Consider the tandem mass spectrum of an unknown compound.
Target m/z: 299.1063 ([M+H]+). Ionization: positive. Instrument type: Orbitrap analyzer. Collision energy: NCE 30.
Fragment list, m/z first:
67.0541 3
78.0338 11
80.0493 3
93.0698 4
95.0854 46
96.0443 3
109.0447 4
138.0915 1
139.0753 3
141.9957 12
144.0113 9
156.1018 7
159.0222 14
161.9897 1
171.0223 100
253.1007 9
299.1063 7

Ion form [M+H]+; neutral M computed as 299.1063 - 1.0073 = 298.0990.
22 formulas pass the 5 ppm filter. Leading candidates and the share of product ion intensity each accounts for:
C11H12F2N6O2 +0.1 ppm, 91%
C13H18N2O4S +1.0 ppm, 98%
C12H16FN4O2P -1.6 ppm, 41%
C14H11FN6O +4.0 ppm, 76%
C13H18N2O4S explains m/z 141.9957 as C5H4NO2S+, a fragment for which C11H12F2N6O2 has no subformula.
The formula C13H18N2O4S best accounts for the observed fragments, at +1.0 ppm and RDBE 6.
Consistent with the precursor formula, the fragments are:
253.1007 C12H17N2O2S+, loss of formic acid (or H2O + CO) (CH2O2)
171.0223 C6H7N2O2S+, loss of C7H12O2
159.0222 C5H7N2O2S+, loss of C8H12O2
156.1018 C8H14NO2+, loss of C5H5NO2S
144.0113 C5H6NO2S+, loss of C8H13NO2
141.9957 C5H4NO2S+, loss of C8H15NO2
95.0854 C7H11+, loss of C6H8N2O4S
93.0698 C7H9+, loss of C6H10N2O4S
78.0338 C5H4N+, loss of C8H15NO4S
Fragment-to-structure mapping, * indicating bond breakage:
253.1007 *C1CCC(CNS(=O)(=O)c2cccnc2)CC1
171.0223 *CNS(=O)(=O)c1cccnc1
159.0222 *NS(=O)(=O)c1cccnc1
156.1018 *NCC1CCC(C(=O)O)CC1
Result: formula C13H18N2O4S, SMILES O=C(O)C1CCC(CNS(=O)(=O)c2cccnc2)CC1
Isomers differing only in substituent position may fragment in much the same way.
